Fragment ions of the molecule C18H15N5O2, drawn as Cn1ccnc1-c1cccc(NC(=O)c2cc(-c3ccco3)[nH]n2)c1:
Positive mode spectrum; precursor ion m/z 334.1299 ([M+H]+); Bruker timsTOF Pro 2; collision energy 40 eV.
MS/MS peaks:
Large (above 30% of base peak): 174.1034 [C10H12N3+], 161.0353 [C8H5N2O2+], 200.0825 [C11H10N3O+]. Medium (5-30%): 334.1308 [C18H16N5O2+], 105.0338 [C7H5O+]. Small (below 5%): 157.0765 [C10H9N2+], 77.0387 [C6H5+], 106.0293, 278.1287, 133.0402 [C7H5N2O+].
